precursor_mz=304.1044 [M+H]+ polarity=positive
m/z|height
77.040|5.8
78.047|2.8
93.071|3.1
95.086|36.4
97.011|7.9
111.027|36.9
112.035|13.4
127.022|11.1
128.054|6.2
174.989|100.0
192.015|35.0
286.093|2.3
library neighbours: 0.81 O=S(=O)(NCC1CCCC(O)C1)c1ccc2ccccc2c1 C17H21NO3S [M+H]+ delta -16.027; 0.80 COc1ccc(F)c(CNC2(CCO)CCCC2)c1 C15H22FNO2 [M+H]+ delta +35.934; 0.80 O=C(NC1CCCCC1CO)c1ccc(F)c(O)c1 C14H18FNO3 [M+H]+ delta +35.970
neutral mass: 303.0963
formula: C13H21NO3S2
fragments: 174.989 C6H7O2S2+; 111.027 C6H7S+; 95.086 C7H11+
smiles: Cc1cc(S(=O)(=O)NC2CCCCC2CO)c(C)s1
name: N-[2-(hydroxymethyl)cyclohexyl]-2,5-dimethylthiophene-3-sulfonamide
instrument: Bruker timsTOF Pro 2
collision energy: stepped 20/40/60 eV
ccs: 163.6
